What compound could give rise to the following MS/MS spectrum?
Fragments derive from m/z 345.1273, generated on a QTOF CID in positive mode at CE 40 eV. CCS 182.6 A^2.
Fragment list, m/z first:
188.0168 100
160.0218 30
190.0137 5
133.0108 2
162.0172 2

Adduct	[M+H]+
Formula	C18H20N2O3S
Smiles	C1(CC(=O)OC)CCCCN1C(=O)c1ccc(-c2cscn2)cc1
